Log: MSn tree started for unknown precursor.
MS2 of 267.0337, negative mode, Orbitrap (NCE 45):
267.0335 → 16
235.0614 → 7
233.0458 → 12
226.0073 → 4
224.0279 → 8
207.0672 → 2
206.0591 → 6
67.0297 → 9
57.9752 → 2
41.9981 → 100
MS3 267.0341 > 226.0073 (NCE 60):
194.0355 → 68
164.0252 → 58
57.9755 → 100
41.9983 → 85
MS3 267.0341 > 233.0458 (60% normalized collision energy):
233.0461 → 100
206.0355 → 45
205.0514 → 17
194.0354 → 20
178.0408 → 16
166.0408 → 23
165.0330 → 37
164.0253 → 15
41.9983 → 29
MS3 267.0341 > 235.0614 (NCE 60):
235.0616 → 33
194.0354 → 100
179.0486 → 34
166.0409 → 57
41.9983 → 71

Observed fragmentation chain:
C13H7N4OS- -(C2H3N)-> C11H4N3OS-
C13H7N4OS- -(H2S)-> C13H5N4O-
C13H7N4OS- -(S)-> C13H7N4O-
Q: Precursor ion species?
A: [M-H]-
Q: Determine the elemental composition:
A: C13H8N4OS
Q: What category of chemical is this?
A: Organoheterocyclic compounds / Benzothiazoles
Q: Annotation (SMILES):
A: O=C1Nc2ccc3ncsc3c2C1=Cc1cnc[nH]1
